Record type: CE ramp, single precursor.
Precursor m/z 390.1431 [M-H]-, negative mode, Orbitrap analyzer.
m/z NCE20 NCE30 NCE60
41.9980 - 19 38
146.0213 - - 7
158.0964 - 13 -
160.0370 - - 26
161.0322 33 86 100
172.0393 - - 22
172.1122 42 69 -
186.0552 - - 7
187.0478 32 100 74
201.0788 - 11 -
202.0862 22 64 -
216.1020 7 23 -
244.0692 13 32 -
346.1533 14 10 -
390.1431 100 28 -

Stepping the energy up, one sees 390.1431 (C20H19F3N3O2-) lose its lead to 161.0322 (C6H4F3N2-).
1. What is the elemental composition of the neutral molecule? C20H20F3N3O2
2. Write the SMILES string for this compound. CCC(C(=O)N1CCN(c2ccnc(C(F)(F)F)c2)C(=O)C1)c1ccccc1
3. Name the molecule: 4-(2-Phenylbutanoyl)-1-[2-(trifluoromethyl)pyridin-4-yl]piperazin-2-one
